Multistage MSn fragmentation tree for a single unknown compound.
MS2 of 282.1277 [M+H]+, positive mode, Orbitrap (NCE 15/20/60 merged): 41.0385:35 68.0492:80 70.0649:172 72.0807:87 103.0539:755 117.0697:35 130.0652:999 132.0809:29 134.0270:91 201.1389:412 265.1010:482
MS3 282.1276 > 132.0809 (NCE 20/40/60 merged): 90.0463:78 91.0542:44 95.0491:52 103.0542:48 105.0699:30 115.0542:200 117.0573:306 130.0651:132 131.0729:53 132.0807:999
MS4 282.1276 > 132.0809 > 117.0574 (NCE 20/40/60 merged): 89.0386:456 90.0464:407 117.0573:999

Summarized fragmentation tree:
C13H20N3O2S+ -(C4H10N2O2S)-> C9H10N+ -(CH3)-> C8H7N+
Molecular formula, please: C13H19N3O2S. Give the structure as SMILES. C1CCCN1S(=O)(=O)NC1Cc2ccccc2C1N.
